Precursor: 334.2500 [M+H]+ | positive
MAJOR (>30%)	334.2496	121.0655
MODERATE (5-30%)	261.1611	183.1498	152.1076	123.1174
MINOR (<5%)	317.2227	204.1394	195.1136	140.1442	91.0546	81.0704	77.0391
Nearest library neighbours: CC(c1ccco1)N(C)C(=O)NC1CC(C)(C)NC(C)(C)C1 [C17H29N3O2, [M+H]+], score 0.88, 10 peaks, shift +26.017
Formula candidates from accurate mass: C16H32FN3O3 (-0.1 ppm), C19H31N3O2 (+3.3 ppm), C14H32ClN7 (+5.9 ppm), C12H28FN9O (+7.9 ppm); 10 CHNOPSFCl formulas within 10 ppm
Formula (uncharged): C19H31N3O2
Looking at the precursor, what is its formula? C19H32N3O2+
Which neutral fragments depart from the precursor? H3N (ammonia) to 317.2227
Diagnostic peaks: 121.0655 = methoxybenzyl, 91.0546 = benzyl/tropylium, 77.0391 = phenyl
Detected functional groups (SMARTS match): methoxy, secondary amine, urea, benzene ring, piperidine
Structure, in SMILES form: C1(C)(C)CC(NC(=O)N(C)Cc2ccc(OC)cc2)CC(C)(C)N1
MS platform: Bruker timsTOF Pro 2
Collision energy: stepped 20/40/60 eV
Collision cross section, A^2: 183.9
